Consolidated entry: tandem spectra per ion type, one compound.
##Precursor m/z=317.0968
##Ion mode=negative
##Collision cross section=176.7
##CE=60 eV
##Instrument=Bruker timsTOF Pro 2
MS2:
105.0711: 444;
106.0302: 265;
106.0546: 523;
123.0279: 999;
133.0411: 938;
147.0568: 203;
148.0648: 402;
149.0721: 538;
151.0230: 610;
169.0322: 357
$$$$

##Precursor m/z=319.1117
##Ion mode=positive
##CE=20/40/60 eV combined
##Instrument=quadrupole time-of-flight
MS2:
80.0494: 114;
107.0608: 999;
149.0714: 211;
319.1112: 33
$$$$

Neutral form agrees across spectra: 318.1041 from 317.0968 as [M-H]-; 318.1044 from 319.1117 as [M+H]+.
1. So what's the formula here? C16H18N2O3S
2. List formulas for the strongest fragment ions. from the [M+H]+ precursor, 149.0714 C8H9N2O+; 107.0608 C6H7N2+
3. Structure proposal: CC(=O)Nc1ccc(NS(=O)(=O)c2ccc(C)cc2C)cc1
